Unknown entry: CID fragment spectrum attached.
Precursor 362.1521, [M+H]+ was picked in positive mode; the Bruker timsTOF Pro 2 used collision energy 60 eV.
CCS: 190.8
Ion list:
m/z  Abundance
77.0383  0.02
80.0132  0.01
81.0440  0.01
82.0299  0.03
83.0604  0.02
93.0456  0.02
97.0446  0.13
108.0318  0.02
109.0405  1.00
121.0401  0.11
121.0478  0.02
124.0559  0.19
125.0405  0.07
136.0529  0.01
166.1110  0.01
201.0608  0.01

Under [M+H]+, neutral M equals 362.1521 - 1.0073 = 361.1448 Da.
Taking C18H20FN3O4 from the 78 candidates at 10 ppm (+2.9 ppm error, RDBE 10).
Can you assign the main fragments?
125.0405 C7H6FO+, loss of C11H15N3O3
124.0559 C7H7FN+, loss of C11H14N2O4
121.0401 C6H5N2O+, loss of C12H16FNO3
97.0446 C6H6F+, loss of C12H15N3O4
Likely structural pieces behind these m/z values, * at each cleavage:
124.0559 *NC(*)c1ccccc1F
97.0446 *c1ccccc1F
So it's Cc1c(C(=O)NC(C(=O)O)c2ccccc2F)cnn1C1CCOCC1, which fits C18H20FN3O4.
A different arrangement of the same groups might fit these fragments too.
